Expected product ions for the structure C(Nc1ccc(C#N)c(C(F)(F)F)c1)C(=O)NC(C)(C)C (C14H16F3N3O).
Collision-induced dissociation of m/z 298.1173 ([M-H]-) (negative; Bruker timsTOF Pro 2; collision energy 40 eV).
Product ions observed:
132.025|21(C8H3FN-) 139.031|46(C9H3N2-) 150.016|98(C8H2F2N-) 152.032|64(C8H4F2N-) 159.037|57(C9H4FN2-) 170.022|999(C8H3F3N-) 179.042|155(C9H5F2N2-) 184.025|29(C8H3F3N2-) 185.033|79(C8H4F3N2-) 199.049|102(C9H6F3N2-) 225.028|22(C10H4F3N2O-)
Ion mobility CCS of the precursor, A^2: 169.6
